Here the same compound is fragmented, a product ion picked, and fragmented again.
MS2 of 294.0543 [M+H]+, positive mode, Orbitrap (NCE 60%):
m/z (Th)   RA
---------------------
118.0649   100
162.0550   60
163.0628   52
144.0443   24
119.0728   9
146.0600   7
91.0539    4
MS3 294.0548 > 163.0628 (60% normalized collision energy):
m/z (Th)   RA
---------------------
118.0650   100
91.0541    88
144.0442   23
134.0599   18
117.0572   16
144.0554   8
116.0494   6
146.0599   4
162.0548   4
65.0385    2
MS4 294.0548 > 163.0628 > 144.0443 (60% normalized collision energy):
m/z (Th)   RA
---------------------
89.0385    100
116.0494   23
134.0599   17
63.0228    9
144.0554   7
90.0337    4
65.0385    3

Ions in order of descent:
C12H12N3O4S+ -(C3H3N2O2S)-> C9H9NO2+ -(H3O)-> C9H6NO+
Which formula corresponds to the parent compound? C12H11N3O4S
Structure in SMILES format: O=C(O)c1ccc2c(c1)CCN2S(=O)(=O)c1cnc[nH]1
Name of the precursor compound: 1-(1H-imidazole-4-sulfonyl)-2,3-dihydro-1H-indole-5-carboxylic acid
